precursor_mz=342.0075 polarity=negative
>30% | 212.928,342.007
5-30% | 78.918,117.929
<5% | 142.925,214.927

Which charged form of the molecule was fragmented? [M-H]-. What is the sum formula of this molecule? C10H13BrF3N3O2. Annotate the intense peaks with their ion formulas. 212.928 C4HBrF3N2-; 142.925 C3BrN2-; 78.918 Br-. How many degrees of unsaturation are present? 4. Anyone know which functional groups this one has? amide; alcohol; pyrazole; trifluoromethyl; aryl bromide. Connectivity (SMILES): CCC(O)C(C)NC(=O)c1n[nH]c(C(F)(F)F)c1Br. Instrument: Bruker timsTOF Pro 2. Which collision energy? stepped 20/40/60 eV. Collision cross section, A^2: 172.8.
